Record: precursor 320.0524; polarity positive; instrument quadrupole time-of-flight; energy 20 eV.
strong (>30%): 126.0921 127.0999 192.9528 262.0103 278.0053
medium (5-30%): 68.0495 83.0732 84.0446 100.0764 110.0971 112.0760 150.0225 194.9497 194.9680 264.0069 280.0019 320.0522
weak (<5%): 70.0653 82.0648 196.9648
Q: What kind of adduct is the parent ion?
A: [M+H]+
Q: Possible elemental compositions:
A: C14H13N3O2S2 (+0.6 ppm), C13H15ClFNO3S (+1.9 ppm), C16H11F2NO2S (-8.6 ppm), C9H17Cl2FN3O2P (+10.0 ppm); 76 CHNOPSFCl formulas within 10 ppm
Q: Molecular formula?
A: C13H15ClFNO3S
Q: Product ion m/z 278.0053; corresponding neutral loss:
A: C3H6
Q: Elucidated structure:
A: C=CCOC1CCN(S(=O)(=O)c2c(F)cccc2Cl)C1
